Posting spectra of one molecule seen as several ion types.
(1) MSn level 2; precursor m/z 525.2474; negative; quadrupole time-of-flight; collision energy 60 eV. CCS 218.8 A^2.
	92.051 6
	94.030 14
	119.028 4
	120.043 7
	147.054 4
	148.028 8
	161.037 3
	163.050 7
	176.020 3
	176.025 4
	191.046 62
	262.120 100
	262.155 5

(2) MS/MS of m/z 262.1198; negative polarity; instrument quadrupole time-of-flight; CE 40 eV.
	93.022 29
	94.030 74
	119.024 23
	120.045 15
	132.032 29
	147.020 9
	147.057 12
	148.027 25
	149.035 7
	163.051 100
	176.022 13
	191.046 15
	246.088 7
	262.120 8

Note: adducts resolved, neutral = 263.1273 from 525.2474 as [2M-H]-; 263.1271 from 262.1198 as [M-H]-.
Formula	C13H17N3O3
Fragments	from the [2M-H]- precursor, 262.120 C13H16N3O3-; 191.046 C9H7N2O3-; 163.050 C8H7N2O2-; 94.030 C5H4NO-; 92.051 C6H6N-
Smiles	CC(NC(=O)c1cncc(O)c1)C(=O)N1CCCC1
Name	5-hydroxy-N-[(2S)-1-oxo-1-(pyrrolidin-1-yl)propan-2-yl]pyridine-3-carboxamide
